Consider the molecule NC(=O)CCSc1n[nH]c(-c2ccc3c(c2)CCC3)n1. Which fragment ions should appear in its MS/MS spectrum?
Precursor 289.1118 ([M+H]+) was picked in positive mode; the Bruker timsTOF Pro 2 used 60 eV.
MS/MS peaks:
large (>30%) | 144.0816
medium (5-30%) | 91.0546 [C7H7+],115.0549 [C9H7+],117.0703 [C9H9+],131.0619,142.0658,143.0731,159.0925,190.0440 [C9H8N3S+],218.0756 [C11H12N3S+]
small (<5%) | 216.0595 [C11H10N3S+]
CCS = 169.6
